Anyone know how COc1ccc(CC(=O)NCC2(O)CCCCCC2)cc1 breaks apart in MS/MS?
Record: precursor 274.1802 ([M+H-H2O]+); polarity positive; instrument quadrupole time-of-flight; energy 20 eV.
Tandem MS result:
| peak | m/z | 相対強度 | 帰属 |
| ----- | ----- | ----- | ----- |
| 1 | 274.1806 | 100.0 | C17H24NO2+ |
| 2 | 126.1281 | 99.2 | C8H16N+ |
| 3 | 150.0920 | 38.8 | C9H12NO+ |
| 4 | 121.0651 | 34.7 | C8H9O+ |
| 5 | 166.0869 | 29.1 | C9H12NO2+ |
| 6 | 109.1018 | 17.3 | C8H13+ |
| 7 | 178.0870 | 9.1 | C10H12NO2+ |
